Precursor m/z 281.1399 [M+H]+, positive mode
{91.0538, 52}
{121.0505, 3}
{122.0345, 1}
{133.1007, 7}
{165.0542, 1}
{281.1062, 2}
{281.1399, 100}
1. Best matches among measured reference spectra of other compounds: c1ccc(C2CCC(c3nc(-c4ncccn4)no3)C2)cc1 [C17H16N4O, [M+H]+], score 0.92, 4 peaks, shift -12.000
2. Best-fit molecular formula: C16H16N4O
3. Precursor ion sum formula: C16H17N4O+
4. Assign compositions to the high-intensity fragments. 133.1007 C10H13+, 121.0505 C5H5N4+, 91.0538 C7H7+
5. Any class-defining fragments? 91.0538 = benzyl/tropylium
6. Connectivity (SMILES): CCC(Cc1ccccc1)c1nc(-c2ncccn2)no1
7. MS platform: Orbitrap ID-X
8. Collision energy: NCE 20
